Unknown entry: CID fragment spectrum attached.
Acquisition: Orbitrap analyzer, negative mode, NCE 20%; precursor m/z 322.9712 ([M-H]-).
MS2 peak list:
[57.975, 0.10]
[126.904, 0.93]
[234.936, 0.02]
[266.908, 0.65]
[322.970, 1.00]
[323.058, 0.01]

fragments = 266.908 C5H4IN2OS-; 126.904 I-
diagnostic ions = 126.904 = iodide
formula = C9H13IN2OS
rdbe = 4
groups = thioether; pyrimidine
smiles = O=c1nc(SCCCC)[nH]c(C)c1I
